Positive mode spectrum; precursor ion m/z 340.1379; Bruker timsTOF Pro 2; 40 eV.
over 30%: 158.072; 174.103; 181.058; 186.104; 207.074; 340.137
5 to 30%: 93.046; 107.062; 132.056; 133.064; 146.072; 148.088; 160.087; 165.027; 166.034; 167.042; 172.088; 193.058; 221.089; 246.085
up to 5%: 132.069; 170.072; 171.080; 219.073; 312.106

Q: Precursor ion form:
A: [M+H]+
Q: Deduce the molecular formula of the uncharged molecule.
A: C18H15F2N5
Q: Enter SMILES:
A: c12ccccn1c(C1CCCN(c3c(F)cc(C#N)cc3F)C1)nn2
Q: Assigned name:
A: 3,5-difluoro-4-(3-{[1,2,4]triazolo[4,3-a]pyridin-3-yl}piperidin-1-yl)benzonitrile
